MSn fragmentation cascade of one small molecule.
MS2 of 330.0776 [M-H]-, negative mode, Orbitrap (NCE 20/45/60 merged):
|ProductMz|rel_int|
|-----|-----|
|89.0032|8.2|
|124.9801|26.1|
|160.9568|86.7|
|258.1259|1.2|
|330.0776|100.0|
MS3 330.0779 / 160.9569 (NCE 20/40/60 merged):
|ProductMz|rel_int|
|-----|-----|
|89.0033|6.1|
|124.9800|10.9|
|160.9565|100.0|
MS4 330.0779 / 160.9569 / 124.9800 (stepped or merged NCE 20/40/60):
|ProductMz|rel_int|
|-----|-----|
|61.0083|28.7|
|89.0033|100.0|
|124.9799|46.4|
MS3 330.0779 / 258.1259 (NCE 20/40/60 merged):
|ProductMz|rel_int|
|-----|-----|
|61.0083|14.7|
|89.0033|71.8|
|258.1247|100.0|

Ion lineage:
C14H18Cl2N3O2-, minus C8H15N3O gives C6H3Cl2O-, minus ClH gives C6H2ClO-
C14H18Cl2N3O2-, minus Cl2H2 gives C14H16N3O2-
Formula: C14H19Cl2N3O2
Smiles: CN1CCN(C)C(CNC(=O)c2c(O)cc(Cl)cc2Cl)C1
